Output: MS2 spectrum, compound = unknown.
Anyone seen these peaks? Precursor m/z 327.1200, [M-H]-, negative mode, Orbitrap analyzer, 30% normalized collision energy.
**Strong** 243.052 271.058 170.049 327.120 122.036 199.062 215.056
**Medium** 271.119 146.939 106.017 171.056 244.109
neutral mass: 328.1284
precursor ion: C15H15N6O3-
fragments: 271.058 C11H7N6O3-, 244.109 C13H14N3O2-
neutral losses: C4H8 (butene) to 271.058
formula: C15H16N6O3
rdbe: 11
groups: ester; pyridine; pyrazole
smiles: c1cc(-n2[nH]cc(-n3ccnn3)c2=O)ncc1C(=O)OC(C)(C)C
name: IOX4
